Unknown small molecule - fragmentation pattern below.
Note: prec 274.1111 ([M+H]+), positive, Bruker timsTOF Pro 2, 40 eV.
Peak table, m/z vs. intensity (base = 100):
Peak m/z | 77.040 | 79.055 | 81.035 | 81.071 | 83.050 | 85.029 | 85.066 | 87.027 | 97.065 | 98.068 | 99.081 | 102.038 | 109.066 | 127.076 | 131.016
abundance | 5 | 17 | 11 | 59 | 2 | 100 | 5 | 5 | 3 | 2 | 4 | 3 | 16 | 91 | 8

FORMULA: C12H19NO4S
SMILES: O=C(CCC1CCCO1)NC1(C(=O)O)CCSC1
